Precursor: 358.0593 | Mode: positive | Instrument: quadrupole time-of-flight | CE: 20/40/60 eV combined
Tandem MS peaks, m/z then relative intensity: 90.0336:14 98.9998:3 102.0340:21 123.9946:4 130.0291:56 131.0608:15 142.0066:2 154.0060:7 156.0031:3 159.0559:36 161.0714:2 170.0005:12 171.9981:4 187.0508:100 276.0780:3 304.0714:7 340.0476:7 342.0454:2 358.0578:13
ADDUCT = [M+H]+
FORMULA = C17H12ClN3O4
SMILES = Cn1nc(C(=O)Nc2cc(C(=O)O)ccc2Cl)c2ccccc2c1=O
